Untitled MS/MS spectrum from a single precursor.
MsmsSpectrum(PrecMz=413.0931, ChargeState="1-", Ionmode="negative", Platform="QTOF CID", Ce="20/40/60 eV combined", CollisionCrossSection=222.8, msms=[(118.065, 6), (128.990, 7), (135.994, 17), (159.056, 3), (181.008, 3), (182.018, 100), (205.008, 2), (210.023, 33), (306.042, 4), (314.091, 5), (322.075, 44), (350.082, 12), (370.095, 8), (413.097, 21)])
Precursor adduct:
[M-H]-
Computed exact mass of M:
414.1007
What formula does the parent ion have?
C19H15ClFN6O2-
Major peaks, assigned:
370.095 C17H15ClN6O2-, 128.990 C6H3ClF-, 118.065 C8H8N-
Propose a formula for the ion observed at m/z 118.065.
C8H8N-
Determine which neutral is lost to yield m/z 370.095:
C2F
Assigned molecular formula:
C19H16ClFN6O2
Rings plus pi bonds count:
14
Functional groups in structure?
amide; urea; benzene ring; aryl fluoride; aryl chloride
Any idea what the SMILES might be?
Cc1c(C(=O)Nc2ccc3c(c2)N(C(N)=O)CC3)nnn1-c1ccc(Cl)cc1F
